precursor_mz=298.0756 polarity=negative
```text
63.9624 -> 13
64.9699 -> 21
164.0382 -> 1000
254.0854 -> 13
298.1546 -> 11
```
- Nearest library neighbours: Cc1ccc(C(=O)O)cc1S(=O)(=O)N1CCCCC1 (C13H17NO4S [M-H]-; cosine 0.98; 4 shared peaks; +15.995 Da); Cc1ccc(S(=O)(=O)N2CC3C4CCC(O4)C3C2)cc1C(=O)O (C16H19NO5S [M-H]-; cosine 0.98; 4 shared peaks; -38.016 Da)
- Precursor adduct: [M-H]-
- Which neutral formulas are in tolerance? C11H11F2N5O3 (-0.4 ppm), C13H17NO5S (+0.4 ppm), C12H15FN3O3P (-2.1 ppm), C14H13N5OS (-4.0 ppm); 19 CHNOPSFCl formulas within 5 ppm
- Neutral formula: C13H17NO5S
- Label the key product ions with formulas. 164.0382 C5H10NO3S-
- Which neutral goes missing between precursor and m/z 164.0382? C8H6O2
- Translate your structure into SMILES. Cc1c(C(=O)O)cccc1S(=O)(=O)N1CCOC(C)C1
- Instrument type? Orbitrap ID-X
- Collision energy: 30% (normalized)
